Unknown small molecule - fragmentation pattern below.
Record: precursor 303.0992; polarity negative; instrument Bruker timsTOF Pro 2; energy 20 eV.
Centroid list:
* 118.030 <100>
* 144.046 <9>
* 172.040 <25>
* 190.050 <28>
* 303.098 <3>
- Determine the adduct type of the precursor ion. [M-H]-
- Which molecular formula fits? C15H16N2O5
- Annotation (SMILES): C(#N)c1cccc(OC(C)C(=O)N2CCOCC2C(=O)O)c1
